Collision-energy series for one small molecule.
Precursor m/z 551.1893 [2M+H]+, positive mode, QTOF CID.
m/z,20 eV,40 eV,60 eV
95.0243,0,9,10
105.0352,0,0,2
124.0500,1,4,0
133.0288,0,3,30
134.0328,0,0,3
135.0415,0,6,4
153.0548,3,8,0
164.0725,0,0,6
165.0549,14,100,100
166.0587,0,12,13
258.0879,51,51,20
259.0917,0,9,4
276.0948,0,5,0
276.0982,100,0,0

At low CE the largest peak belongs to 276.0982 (C13H14N3O4+); by high CE, 165.0549 (C9H9O3+) is largest.
FRAGMENTS: 276.0982 C13H14N3O4+, 258.0879 C13H12N3O3+, 165.0549 C9H9O3+, 133.0288 C8H5O2+
FORMULA: C13H13N3O4
SMILES: COc1ccc(CNC(=O)c2cn[nH]c2)cc1C(=O)O
NAME: 2-methoxy-5-{[(1H-pyrazol-4-yl)formamido]methyl}benzoic acid
